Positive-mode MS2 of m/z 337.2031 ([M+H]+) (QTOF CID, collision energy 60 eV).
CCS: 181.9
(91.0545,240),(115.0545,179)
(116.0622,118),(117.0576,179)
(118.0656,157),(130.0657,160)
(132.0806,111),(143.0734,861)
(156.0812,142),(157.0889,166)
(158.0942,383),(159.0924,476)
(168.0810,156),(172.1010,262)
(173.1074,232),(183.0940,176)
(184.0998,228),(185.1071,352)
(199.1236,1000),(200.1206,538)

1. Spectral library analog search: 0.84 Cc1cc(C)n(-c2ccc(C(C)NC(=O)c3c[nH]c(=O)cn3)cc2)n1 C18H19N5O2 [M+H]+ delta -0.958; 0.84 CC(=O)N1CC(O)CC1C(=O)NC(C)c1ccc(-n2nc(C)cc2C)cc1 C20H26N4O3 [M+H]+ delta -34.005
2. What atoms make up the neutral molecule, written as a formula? C20H24N4O
3. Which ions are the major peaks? 200.1206 C12H14N3+, 199.1236 C13H15N2+, 159.0924 C10H11N2+
4. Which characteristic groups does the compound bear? amide, nitrile, benzene ring, pyrazole
5. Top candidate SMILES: Cc1cc(C)n(-c2ccc(C(C)NC(=O)C3(C#N)CCCC3)cc2)n1
6. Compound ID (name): 1-cyano-N-{1-[4-(3,5-dimethyl-1H-pyrazol-1-yl)phenyl]ethyl}cyclopentane-1-carboxamide
